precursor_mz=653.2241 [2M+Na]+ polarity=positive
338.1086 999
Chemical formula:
C17H15F2N3O
Instrument:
Bruker timsTOF Pro 2
Energy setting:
stepped 20/40/60 eV
CCS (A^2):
240.2
